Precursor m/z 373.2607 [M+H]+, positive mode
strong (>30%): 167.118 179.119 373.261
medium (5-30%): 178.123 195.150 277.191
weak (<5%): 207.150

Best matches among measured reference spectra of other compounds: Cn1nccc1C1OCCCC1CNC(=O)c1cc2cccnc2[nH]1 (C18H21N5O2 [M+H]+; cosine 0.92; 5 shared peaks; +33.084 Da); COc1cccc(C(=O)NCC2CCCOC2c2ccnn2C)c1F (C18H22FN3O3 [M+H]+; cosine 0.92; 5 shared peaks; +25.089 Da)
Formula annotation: C21H32N4O2
Major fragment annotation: 277.191 C16H25N2O2+, 207.150 C12H19N2O+, 195.150 C11H19N2O+, 179.119 C10H15N2O+, 178.123 C11H16NO+, 167.118 C9H15N2O+
Identify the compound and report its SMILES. C1C2C3CCC(C3)C2(C)CN1C(=O)NCC1CCOC1c1ccnn1CC
Instrument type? Bruker timsTOF Pro 2
Which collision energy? 20 eV
Collision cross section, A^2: 190.9
